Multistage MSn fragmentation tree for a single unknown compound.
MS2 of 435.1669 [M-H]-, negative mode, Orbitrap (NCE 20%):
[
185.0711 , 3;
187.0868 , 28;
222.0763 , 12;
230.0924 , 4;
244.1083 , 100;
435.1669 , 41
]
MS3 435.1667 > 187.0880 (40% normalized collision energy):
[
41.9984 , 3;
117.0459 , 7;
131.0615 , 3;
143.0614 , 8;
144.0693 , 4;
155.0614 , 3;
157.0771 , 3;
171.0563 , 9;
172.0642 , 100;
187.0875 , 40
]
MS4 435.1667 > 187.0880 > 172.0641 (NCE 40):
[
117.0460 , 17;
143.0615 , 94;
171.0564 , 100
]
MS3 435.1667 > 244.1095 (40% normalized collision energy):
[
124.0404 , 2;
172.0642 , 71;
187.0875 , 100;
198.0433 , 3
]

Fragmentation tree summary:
C23H23N4O5- -(C12H12N2O4)-> C11H11N2O- -(CH3)-> C10H8N2O-
C23H23N4O5- -(C10H9NO3)-> C13H14N3O2-
From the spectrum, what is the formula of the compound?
C23H24N4O5
Translate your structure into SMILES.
CCOC(=O)c1cccc(NC(=O)Cn2c(=O)c(CCC(=O)NC)nc3ccccc32)c1
Which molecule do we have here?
ETHYL 3-(2-{3-[2-(METHYLCARBAMOYL)ETHYL]-2-OXO-1,2-DIHYDROQUINOXALIN-1-YL}ACETAMIDO)BENZOATE
